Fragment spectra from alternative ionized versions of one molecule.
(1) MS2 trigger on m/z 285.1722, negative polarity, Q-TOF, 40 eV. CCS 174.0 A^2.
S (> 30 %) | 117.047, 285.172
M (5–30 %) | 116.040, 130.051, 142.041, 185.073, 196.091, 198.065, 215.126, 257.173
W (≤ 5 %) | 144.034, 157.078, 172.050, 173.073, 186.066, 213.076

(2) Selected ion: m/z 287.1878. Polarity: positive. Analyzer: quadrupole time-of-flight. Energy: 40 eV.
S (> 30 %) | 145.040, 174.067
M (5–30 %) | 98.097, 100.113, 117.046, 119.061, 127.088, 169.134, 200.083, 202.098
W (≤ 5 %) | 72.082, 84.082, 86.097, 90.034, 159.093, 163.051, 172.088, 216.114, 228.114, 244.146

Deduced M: 286.1795 from 285.1722 as [M-H]-, 286.1805 from 287.1878 as [M+H]+.
{"formula": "C16H22N4O", "fragments": "from the [M-H]- precursor, 198.065 C11H8N3O-, 185.073 C11H9N2O-, 142.041 C8H4N3-, 117.047 C7H5N2-, 116.040 C7H4N2-", "smiles": "C1CN(CCC)CCN(C(=O)c2nc3ccccc3[nH]2)C1", "name": "2-(4-propyl-1,4-diazepane-1-carbonyl)-1H-1,3-benzodiazole"}
